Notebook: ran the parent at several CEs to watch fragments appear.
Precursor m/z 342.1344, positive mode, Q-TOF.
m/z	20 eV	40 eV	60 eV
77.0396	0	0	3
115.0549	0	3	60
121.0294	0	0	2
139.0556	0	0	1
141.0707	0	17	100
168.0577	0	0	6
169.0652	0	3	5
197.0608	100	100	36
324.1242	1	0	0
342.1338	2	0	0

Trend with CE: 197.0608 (C13H9O2+) dominant early, 141.0707 (C11H9+) dominant late.
Ion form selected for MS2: [M+H]+
Peak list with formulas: 197.0608 C13H9O2+, 141.0707 C11H9+
What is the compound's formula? C19H19NO5
Annotation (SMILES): O=C(O)CC1COCCN1C(=O)c1ccc(Oc2ccccc2)cc1
What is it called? 2-[4-(4-phenoxybenzoyl)morpholin-3-yl]acetic acid
